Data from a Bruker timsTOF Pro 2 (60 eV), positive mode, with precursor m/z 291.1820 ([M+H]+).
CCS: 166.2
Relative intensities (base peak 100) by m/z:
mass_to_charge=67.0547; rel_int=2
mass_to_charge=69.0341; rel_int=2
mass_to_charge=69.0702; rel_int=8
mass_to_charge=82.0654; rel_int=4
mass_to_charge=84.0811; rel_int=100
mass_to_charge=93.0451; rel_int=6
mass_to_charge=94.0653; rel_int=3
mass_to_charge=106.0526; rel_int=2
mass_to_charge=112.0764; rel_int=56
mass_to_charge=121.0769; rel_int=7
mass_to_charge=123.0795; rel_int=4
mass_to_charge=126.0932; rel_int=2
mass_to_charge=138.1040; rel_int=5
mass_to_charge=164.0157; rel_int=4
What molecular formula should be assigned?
C15H22N4O2
Structure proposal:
CC(=O)N1CCCC(C(=O)Nc2nccnc2C(C)C)C1
